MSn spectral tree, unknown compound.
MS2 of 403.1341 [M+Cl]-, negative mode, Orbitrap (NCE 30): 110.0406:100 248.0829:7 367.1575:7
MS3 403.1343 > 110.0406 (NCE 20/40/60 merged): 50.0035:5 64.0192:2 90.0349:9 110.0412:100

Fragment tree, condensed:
C20H21ClFN4O2- -(C14H16ClN3O2)-> C6H5FN-
Based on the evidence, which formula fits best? C20H21FN4O2
Elucidated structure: O=C(Nc1ccc(F)cc1)NC1CCN(C(=O)N2CCc3ccccc32)C1
